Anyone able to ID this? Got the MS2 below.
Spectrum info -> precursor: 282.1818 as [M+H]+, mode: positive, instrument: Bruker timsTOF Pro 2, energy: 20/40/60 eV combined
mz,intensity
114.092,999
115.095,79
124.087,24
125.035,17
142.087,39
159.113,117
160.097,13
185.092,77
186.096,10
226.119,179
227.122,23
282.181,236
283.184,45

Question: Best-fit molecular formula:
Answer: C14H23N3O3
Question: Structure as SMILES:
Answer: CC(C)(C)c1cc(NC(=O)CN2CCOCC2C)on1
